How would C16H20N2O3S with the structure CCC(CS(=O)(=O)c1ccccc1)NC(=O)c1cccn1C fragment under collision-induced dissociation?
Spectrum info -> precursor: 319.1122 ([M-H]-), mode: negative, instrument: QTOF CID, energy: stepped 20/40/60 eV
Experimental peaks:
63.9621|3% (O2S-)
77.0393|5% (C6H5-)
78.9860|6% (CH3O2S-)
93.0352|3% (C6H5O-)
141.0010|100% (C6H5O2S-)
155.0167|37% (C7H7O2S-)
